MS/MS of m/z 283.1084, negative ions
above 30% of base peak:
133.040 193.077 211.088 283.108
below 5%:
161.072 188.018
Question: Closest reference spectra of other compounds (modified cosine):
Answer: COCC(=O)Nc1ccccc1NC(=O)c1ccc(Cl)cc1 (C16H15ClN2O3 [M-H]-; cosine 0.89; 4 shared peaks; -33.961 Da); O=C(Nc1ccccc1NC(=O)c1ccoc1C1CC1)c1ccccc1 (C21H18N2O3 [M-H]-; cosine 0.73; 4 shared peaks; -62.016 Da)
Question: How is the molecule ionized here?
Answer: [M-H]-
Question: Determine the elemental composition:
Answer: C16H16N2O3
Question: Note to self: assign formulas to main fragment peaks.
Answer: 211.088 C13H11N2O-; 193.077 C13H9N2-; 133.040 C7H5N2O-
Question: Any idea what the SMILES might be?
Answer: COCC(=O)Nc1ccccc1NC(=O)c1ccccc1
Question: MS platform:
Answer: Orbitrap ID-X
Question: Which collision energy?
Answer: NCE 20/30/60 merged
